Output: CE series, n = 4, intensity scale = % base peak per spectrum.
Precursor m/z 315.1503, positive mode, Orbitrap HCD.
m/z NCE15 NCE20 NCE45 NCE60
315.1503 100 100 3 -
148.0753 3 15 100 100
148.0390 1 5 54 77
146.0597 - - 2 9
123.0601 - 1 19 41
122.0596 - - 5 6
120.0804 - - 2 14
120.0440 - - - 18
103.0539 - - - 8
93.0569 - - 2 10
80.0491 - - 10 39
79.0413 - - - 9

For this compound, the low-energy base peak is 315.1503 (C18H20FN2O2+) and the high-energy base peak is 148.0753 (C9H10NO+).
- Identify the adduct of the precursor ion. [M+H]+
- Molecular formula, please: C18H19FN2O2
- What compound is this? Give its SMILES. Cc1ccc(CNC(=O)C2CCOC2c2ccncc2)cc1F
- Compound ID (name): rac-(2R,3R)-N-[(3-fluoro-4-methylphenyl)methyl]-2-(pyridin-4-yl)oxolane-3-carboxamide
